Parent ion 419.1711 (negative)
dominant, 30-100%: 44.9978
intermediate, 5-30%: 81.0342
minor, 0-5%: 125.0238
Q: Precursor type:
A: [M+HCOO]-
Q: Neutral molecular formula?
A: C21H26O6
Q: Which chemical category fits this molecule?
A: Organoheterocyclic compounds / Naphthofurans
Q: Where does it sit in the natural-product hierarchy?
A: Terpenoids > Sesquiterpenoids > Drimane sesquiterpenoids
Q: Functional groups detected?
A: ester; lactone; aldehyde; alcohol
Q: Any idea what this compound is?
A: Ustusolate e
Q: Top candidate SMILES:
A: CC1(C)CCCC2(C)C1C(OC(=O)C=CC=CC=O)C=C1COC(=O)C12O
Q: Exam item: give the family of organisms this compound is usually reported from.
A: Trichocomaceae
Q: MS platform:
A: Orbitrap ID-X
Q: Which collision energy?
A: NCE 60
